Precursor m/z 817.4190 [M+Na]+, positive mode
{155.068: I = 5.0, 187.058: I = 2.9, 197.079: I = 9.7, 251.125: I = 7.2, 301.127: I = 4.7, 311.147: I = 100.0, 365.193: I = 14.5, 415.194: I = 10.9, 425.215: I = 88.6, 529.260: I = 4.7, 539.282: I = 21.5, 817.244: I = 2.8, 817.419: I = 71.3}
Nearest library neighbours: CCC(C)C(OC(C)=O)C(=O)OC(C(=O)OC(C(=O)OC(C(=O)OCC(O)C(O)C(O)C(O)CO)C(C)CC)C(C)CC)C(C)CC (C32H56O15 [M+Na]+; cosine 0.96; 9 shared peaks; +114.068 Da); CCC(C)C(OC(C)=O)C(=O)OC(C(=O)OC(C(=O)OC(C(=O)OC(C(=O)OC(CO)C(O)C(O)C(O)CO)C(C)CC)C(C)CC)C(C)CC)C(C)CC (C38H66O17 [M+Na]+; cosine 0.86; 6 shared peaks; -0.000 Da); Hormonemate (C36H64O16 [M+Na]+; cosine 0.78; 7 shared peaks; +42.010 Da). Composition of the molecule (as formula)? C38H66O17. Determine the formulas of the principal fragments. 539.282 C26H44NaO10+; 425.215 C20H34NaO8+; 415.194 C18H32NaO9+; 365.193 C18H30NaO6+; 311.147 C14H24NaO6+. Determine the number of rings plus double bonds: 6. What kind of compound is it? Organic acids and derivatives > Carboxylic acids and derivatives > Hexacarboxylic acids and derivatives. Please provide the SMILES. CCC(C)C(OC(C)=O)C(=O)OC(C(=O)OC(C(=O)OC(C(=O)OC(C(=O)OCC(O)C(O)C(O)C(O)CO)C(C)CC)C(C)CC)C(C)CC)C(C)CC. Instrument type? Orbitrap ID-X, MSn scans merged into one pseudo-MS2. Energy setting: NCE 20/40/45/60 merged.
